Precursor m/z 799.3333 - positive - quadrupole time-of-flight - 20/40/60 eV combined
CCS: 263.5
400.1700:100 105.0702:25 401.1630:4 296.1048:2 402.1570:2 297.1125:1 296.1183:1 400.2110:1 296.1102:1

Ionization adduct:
[2M+H]+
What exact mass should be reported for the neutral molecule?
399.1617
Give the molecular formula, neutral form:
C21H25N3O3S
What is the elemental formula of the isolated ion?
C42H51N6O6S2+
Which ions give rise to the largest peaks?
105.0702 C8H9+
What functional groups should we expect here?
urea, benzene ring, pyridine
Structure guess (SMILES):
C1CC2CCN(C(=O)Nc3ccc(OCCc4ccccc4)nc3)CC1S2=O
